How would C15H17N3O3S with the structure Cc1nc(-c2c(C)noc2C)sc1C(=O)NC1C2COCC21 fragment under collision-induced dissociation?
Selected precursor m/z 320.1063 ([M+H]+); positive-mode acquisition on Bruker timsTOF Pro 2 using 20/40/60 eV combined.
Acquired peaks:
98.0063 <4%> | 112.0220 <3%> | 123.0559 <5%> | 126.0380 <2%> | 140.0172 <12%> | 151.0329 <5%> | 153.0485 <2%> | 165.0123 <3%> | 179.0281 <4%> | 193.0438 <10%> | 195.0592 <2%> | 207.0232 <2%> | 221.0385 <27%> | 250.0652 <3%> | 320.1072 <100%>
